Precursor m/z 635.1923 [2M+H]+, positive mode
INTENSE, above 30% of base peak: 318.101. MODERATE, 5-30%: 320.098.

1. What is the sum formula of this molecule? C16H16ClN3O2
2. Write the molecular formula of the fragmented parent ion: C32H33Cl2N6O4+
3. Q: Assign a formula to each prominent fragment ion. 318.101 C16H17ClN3O2+
4. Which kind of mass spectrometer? Bruker timsTOF Pro 2
5. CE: 20 eV
6. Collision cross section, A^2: 249.1
